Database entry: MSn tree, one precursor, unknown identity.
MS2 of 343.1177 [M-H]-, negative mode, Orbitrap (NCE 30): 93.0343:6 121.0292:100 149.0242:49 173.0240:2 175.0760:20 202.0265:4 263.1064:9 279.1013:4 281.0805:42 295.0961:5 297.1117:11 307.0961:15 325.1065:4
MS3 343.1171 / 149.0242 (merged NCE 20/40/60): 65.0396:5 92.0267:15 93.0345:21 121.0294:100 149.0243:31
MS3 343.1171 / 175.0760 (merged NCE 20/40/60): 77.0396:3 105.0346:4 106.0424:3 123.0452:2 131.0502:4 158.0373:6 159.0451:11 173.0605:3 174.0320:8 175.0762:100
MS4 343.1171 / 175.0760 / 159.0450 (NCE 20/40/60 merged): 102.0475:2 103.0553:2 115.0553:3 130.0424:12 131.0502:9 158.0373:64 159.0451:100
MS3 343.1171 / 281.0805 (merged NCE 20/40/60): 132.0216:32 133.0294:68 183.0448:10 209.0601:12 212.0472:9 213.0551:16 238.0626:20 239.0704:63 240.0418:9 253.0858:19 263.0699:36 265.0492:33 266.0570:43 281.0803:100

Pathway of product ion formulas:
C19H19O6-, minus C11H14O3 gives C8H5O3-
C19H19O6-, minus C8H8O4 gives C11H11O2-, minus CH4 gives C10H7O2-
C19H19O6-, minus C2H6O2 gives C17H13O4-
{"formula": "C19H20O6", "smiles": "CC1CC(=O)C2=C(C1)CC(O)C1(O)C2C(=O)c2cccc(O)c2C1O", "name": "Elmycin A"}
